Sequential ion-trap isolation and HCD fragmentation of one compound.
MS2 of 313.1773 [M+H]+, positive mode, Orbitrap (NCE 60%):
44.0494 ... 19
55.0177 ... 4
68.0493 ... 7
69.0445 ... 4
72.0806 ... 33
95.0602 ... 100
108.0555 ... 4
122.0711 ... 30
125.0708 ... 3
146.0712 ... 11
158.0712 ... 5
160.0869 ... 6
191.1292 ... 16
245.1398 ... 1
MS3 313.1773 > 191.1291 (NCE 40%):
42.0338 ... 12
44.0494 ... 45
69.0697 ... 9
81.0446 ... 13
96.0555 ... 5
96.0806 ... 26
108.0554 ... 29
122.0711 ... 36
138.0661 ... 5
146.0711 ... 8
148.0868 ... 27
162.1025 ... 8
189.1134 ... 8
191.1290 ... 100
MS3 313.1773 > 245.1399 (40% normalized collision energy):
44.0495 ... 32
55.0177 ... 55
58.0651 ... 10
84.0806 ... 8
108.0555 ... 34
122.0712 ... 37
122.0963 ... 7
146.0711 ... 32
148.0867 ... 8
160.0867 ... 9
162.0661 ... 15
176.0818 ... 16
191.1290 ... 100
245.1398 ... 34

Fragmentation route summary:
C16H21N6O+ -(C6H6N2O)-> C10H15N4+
C16H21N6O+ -(C3H4N2)-> C13H17N4O+
Q: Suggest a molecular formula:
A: C16H20N6O
Q: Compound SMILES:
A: CC(C(=O)N1CC2CN(c3ncccn3)CC2C1)n1cccn1
